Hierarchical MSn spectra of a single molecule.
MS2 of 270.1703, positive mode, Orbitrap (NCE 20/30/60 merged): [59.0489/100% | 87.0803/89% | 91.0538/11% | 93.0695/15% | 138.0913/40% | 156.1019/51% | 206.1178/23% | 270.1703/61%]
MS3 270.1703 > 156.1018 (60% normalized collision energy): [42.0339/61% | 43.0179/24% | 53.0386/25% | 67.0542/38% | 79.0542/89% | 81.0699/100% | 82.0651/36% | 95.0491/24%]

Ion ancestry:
C14H24NO4+ -(C6H10O2)-> C8H14NO2+
Adduct	[M+H]+
Formula	C14H23NO4
Smiles	CCOC(CC)C(=O)N1CCC2(CC1)CC2C(=O)O
